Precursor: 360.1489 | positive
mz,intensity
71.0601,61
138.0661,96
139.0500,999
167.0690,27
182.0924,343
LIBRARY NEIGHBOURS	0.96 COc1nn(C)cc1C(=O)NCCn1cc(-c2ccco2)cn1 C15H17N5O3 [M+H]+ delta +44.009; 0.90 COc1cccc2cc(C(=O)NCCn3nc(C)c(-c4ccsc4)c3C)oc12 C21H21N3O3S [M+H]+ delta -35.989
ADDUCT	[M+H]+
FORMULA	C17H21N5O2S
RDBE	10
SMILES	O(C)c1nn(C)cc1C(=O)NCCn1nc(C)c(-c2cccs2)c1C
INSTRUMENT	Orbitrap ID-X
COLLISION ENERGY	NCE 60
